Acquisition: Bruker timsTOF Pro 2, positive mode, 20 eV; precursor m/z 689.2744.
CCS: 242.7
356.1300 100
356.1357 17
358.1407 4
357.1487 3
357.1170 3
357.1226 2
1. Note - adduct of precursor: [2M+Na]+
2. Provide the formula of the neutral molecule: C13H18F3N5O2
